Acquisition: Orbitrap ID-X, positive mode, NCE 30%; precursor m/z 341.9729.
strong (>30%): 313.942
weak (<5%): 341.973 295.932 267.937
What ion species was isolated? [M+H]+
How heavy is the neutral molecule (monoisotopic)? 340.9661
Proposed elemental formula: C11H8IN3O2
Interpreted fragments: 313.942 C9H5IN3O2+
Annotation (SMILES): CCOC(=O)c1nc2c(C#N)cccn2c1I
